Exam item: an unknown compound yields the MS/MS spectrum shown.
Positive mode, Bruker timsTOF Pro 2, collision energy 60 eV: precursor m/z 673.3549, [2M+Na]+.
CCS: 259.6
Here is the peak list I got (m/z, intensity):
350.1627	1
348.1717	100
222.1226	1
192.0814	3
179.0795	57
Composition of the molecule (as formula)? C16H27N3O2S. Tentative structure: Cc1ccc(CN(C(=O)NCCC(=O)NC(C)C)C(C)C)s1.
